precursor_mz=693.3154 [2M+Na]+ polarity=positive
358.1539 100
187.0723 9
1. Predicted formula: C20H21N3O2
2. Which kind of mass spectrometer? Bruker timsTOF Pro 2
3. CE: 60 eV
4. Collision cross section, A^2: 252.6
